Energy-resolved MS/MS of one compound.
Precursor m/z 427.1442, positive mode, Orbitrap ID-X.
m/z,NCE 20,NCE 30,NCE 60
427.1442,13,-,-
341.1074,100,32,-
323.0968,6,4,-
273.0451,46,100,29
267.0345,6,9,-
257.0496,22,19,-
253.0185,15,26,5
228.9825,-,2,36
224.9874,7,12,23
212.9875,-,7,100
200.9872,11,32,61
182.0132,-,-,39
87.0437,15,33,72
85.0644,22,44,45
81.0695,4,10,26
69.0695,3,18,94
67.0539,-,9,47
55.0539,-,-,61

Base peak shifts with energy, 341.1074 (C18H23Cl2O2+) first, then 212.9875 (C10H7Cl2O+) at the top of the ramp.
Precursor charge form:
[M+H]+
Peak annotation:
341.1074 C18H23Cl2O2+; 273.0451 C13H15Cl2O2+; 257.0496 C13H15Cl2O+; 253.0185 C13H11Cl2O+; 228.9825 C10H7Cl2O2+; 224.9874 C11H7Cl2O+; 212.9875 C10H7Cl2O+; 200.9872 C9H7Cl2O+
Best-fit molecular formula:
C22H28Cl2O4
Structure, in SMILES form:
CCCCC1(C2CCCC2)Cc2cc(OCCCC(=O)O)c(Cl)c(Cl)c2C1=O
Annotated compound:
DCPIB
